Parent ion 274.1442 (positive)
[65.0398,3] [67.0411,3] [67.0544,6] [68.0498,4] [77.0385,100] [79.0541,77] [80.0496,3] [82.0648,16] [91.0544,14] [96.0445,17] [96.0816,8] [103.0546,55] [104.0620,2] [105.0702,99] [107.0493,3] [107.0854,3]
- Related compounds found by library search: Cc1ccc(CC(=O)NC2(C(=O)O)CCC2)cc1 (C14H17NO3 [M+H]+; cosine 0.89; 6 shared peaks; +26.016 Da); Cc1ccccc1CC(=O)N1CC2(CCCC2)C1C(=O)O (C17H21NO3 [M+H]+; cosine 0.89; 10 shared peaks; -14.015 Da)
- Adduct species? [M+H-H2O]+
- Molecule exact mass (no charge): 291.1471
- Anyone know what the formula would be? C16H21NO4
- Precursor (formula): C16H20NO3+
- Key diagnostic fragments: 77.0385 = phenyl
- Which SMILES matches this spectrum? Cc1ccc(C)c(OCC(=O)NCC2(C(=O)O)CCC2)c1
- MS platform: Bruker timsTOF Pro 2
- Energy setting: 60 eV
- CCS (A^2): 168.2
